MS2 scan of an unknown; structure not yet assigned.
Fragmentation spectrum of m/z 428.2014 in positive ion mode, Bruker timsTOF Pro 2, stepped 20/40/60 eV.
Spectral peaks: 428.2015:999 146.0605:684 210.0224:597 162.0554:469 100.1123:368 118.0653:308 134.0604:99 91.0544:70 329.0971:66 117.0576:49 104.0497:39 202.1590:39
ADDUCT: [M+H]+
FORMULA: C23H29N3O3S
SMILES: CC1CCN(C(CNS(=O)(=O)c2ccc3c(c2)CCC(=O)N3)c2ccccc2)CC1
NAME: N-[2-(4-methylpiperidin-1-yl)-2-phenylethyl]-2-oxo-1,2,3,4-tetrahydroquinoline-6-sulfonamide
